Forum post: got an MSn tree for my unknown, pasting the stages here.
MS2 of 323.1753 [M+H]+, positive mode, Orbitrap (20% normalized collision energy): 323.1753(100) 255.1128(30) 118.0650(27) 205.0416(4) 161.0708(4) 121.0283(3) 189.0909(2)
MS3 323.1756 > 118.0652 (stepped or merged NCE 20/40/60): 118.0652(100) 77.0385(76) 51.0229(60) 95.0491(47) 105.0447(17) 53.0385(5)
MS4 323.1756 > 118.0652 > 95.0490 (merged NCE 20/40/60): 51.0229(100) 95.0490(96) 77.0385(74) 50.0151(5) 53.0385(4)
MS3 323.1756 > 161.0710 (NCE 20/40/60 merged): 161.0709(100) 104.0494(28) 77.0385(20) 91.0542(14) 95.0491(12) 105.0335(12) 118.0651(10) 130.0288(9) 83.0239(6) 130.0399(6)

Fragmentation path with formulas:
C20H23N2O2+ -(C12H15NO2)-> C8H8N+
C20H23N2O2+ -(C11H14O)-> C9H9N2O+
1. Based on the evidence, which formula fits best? C20H22N2O2
2. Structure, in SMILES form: C1CCCC1Oc1ccc(C(=O)NN=C(C)c2ccccc2)cc1
